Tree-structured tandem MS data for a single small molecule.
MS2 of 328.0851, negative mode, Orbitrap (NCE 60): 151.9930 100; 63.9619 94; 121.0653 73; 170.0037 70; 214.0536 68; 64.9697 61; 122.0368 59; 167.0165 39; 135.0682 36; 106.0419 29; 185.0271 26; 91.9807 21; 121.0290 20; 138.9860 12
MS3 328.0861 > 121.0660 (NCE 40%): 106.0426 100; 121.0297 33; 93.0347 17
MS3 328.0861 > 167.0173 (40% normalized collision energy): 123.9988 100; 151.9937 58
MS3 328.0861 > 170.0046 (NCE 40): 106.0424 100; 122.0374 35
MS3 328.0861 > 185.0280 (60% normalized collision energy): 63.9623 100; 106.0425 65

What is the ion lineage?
C14H18NO6S- -(C6H9NO5S)-> C8H9O-
C14H18NO6S- -(C6H11NO4)-> C8H7O2S-
C14H18NO6S- -(C7H12NO3)-> C7H6O3S-
C14H18NO6S- -(C6H9NO3)-> C8H9O3S-
{"adduct": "[M-H]-", "formula": "C14H19NO6S", "smiles": "COc1ccc(S(=O)(=O)N(C)C2CCOC2)c(CC(=O)O)c1"}
